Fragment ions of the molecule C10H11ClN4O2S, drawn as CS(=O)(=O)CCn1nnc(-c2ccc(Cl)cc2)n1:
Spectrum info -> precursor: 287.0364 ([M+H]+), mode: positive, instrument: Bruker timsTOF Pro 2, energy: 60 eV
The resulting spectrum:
Major, over 30%: 138.0106	111.0002	78.9848 | Moderate, 5 to 30%: 125.0038	118.0525	115.0550	102.0345	90.0345	89.0395	75.0230 | Minor, up to 5%: 152.0120	125.0146	104.0500	89.0249	77.0381
